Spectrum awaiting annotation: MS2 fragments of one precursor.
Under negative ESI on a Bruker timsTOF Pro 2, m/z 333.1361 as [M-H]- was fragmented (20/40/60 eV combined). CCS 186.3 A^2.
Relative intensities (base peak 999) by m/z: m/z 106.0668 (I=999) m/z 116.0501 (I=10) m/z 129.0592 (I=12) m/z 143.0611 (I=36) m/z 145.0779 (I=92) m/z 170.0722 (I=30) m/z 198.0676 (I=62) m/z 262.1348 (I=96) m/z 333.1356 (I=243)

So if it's [M-H]-, the molecule itself is 333.1361 + 1.0073 = 334.1434 Da.
For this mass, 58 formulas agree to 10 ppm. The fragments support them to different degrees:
C19H18N4O2 +1.2 ppm, 100%
C16H19FN4O3 -2.2 ppm, 100%
C9H16F2N10O2 +2.4 ppm, 100%
C17H23N2O3P -3.7 ppm, 100%
C18H23ClN2O2 -4.3 ppm, 100%
Tied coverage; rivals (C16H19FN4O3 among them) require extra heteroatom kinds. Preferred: C19H18N4O2, +1.2 ppm, RDBE 13.
Formulas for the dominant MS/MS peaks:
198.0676 C11H8N3O-, loss of C8H9NO
170.0722 C10H8N3-, loss of C9H9NO2
145.0779 C9H9N2-, loss of C10H8N2O2
143.0611 C9H7N2-, loss of C10H10N2O2
106.0668 C7H8N-, loss of C12H9N3O2
Output: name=N-(3-methylphenyl)-N'-{[3-(1H-pyrazol-1-yl)phenyl]methyl}ethanediamide; formula=C19H18N4O2; smiles=C(=O)(Nc1cccc(C)c1)C(=O)NCc1cccc(-n2cccn2)c1
Exact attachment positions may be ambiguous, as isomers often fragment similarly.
